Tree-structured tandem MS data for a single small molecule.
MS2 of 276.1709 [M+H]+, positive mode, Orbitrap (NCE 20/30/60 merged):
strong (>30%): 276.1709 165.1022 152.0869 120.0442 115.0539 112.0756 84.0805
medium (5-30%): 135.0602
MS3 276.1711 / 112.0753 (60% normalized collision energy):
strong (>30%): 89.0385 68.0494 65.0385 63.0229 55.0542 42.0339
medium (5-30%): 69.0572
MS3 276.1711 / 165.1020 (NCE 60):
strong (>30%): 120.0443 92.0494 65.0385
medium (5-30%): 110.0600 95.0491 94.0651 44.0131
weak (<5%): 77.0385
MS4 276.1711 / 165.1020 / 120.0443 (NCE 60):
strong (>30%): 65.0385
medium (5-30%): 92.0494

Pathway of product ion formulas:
C15H22N3O2+, minus C9H12N2O gives C6H10NO+
C15H22N3O2+, minus C6H9NO gives C9H13N2O+, minus C2H7N gives C7H6NO+
Q: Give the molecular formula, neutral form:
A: C15H21N3O2
Q: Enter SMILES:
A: C1(C)(C(=O)Nc2ccc(C(=O)NCC)cc2)CCNC1
